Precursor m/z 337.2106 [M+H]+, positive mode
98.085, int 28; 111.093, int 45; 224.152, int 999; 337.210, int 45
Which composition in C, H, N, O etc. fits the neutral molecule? C14H24N8O2
What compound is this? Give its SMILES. CN(C)c1noc(CN2CCN(Cc3nc(N(C)C)no3)CC2)n1
Instrument: Bruker timsTOF Pro 2
Energy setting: 20 eV
CCS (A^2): 183.4
